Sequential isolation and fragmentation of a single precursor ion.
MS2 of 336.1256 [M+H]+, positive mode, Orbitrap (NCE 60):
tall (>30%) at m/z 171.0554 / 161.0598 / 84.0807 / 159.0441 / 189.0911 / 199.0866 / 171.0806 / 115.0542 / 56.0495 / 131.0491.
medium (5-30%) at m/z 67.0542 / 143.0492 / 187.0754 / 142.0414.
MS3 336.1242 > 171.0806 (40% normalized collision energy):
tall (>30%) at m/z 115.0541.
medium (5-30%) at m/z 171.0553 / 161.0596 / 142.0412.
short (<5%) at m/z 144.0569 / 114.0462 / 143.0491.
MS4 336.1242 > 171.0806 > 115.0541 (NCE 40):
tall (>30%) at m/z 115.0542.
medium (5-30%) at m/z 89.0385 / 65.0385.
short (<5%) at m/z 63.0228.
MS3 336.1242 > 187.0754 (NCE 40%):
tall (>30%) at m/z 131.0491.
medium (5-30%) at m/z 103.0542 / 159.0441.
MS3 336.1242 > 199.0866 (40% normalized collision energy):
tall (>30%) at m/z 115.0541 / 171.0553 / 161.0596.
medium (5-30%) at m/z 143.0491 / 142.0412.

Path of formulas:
C17H22NO4S+ -(C5H11NO3S)-> C12H11O+ -(C3H4O)-> C9H7+
Molecular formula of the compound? C17H21NO4S
Identify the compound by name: 6-ethoxy-N-(oxolan-2-ylmethyl)naphthalene-2-sulfonamide
Structural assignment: CCOc1ccc2cc(S(=O)(=O)NCC3CCCO3)ccc2c1
